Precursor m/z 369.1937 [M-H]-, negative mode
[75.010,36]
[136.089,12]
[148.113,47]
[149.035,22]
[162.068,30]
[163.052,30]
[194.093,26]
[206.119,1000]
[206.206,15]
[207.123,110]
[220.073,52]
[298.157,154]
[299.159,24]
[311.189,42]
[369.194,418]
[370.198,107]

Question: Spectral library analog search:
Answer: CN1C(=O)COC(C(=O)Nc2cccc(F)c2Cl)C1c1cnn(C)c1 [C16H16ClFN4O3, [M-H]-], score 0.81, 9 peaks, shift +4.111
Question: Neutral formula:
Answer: C20H26N4O3
Question: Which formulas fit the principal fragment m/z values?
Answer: 311.189 C18H23N4O-; 298.157 C17H20N3O2-; 220.073 C10H10N3O3-; 206.119 C12H16NO2-; 148.113 C10H14N-
Question: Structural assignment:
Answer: CCc1ccc(CC)c(NC(=O)C2OCC(=O)N(C)C2c2cnn(C)c2)c1
Question: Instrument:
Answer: Bruker timsTOF Pro 2
Question: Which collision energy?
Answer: 20 eV
Question: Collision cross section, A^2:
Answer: 196.2
